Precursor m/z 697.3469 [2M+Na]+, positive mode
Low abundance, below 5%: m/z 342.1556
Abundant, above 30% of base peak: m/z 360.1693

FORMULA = C20H23N3O2
INSTRUMENT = Bruker timsTOF Pro 2
COLLISION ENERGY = stepped 20/40/60 eV
CCS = 268.9
